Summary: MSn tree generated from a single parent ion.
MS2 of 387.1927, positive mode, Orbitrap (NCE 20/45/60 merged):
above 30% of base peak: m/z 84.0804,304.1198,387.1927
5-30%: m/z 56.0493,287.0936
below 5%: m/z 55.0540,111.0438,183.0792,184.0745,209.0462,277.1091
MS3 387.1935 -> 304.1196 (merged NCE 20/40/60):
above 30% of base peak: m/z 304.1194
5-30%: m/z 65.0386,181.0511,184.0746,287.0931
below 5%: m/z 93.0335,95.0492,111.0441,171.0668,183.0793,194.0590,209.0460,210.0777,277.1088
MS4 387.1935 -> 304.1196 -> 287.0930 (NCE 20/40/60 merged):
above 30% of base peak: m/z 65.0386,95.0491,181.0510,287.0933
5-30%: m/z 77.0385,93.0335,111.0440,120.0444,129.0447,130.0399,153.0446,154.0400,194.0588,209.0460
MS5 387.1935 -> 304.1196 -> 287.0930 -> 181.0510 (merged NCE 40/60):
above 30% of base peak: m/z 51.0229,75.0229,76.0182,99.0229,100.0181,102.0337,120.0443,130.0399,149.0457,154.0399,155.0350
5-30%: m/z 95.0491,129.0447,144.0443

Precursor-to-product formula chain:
C22H23N6O+ -(C5H9N)-> C17H14N5O+ -(H3N)-> C17H11N4O+ -(C7H6O)-> C10H5N4+
Ion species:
[M+H]+
Neutral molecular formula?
C22H22N6O
So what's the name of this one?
Btk inhibitor 1
2D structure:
Nc1ncnc2c1c(-c1ccc(Oc3ccccc3)cc1)nn2C1CCCNC1
